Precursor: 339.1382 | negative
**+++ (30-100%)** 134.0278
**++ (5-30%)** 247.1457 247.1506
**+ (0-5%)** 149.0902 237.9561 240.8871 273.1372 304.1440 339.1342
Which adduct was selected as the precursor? [M-H]-
Write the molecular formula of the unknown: C16H24N2O4S
What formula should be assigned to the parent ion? C16H23N2O4S-
Major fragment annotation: 247.1457 C14H19N2O2-, 134.0278 C4H8NO2S-
Q: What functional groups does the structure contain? sulfone, methoxy, urea, benzene ring
SMILES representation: COc1ccc(CC(C)CNC(=O)N2CCS(=O)(=O)CC2)cc1
What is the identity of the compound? N-{2-[(4-methoxyphenyl)methyl]propyl}-1,1-dioxo-1lambda6-thiomorpholine-4-carboxamide
Instrument: Bruker timsTOF Pro 2
CE: 20/40/60 eV combined
CCS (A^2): 183.9
